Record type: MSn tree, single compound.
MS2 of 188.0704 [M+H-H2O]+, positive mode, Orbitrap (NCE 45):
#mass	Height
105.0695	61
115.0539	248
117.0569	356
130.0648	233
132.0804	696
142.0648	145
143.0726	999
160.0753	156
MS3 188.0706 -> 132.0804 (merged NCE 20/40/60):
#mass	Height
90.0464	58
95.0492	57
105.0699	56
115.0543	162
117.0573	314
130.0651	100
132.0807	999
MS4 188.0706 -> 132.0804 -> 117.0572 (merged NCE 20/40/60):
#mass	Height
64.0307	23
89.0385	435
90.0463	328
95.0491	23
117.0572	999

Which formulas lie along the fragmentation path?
C11H10NO2+ -(C2O2)-> C9H10N+ -(CH3)-> C8H7N+
- What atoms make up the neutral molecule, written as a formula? C11H11NO3
- Structural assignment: O=C(O)Cn1cc(CO)c2ccccc21
